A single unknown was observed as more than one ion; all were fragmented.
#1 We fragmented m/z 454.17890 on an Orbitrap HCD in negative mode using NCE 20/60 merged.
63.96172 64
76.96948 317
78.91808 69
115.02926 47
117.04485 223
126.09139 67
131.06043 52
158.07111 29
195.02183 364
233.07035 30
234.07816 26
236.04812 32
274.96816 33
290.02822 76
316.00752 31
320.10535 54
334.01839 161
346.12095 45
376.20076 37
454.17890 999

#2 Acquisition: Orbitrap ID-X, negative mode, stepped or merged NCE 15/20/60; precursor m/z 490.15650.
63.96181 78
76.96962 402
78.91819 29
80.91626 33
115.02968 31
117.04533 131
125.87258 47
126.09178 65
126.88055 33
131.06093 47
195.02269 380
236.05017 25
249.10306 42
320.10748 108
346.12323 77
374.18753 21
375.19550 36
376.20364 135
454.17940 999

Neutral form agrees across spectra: 455.1862 from 454.17890 as [M-H]-; 455.1871 from 490.15650 as [M+Cl]-.
- Neutral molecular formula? C24H29N3O4S
- Note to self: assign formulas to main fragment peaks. from the [M-H]- precursor, 195.02183 C8H7N2O2S-, 126.09139 C7H12NO-, 117.04485 C7H5N2-, 76.96948 CHO2S-, 63.96172 O2S-
- Which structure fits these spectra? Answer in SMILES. COc1ccc(C2CC(c3cccc(NS(C)(=O)=O)c3)=NN2C(=O)C2CCCCC2)cc1
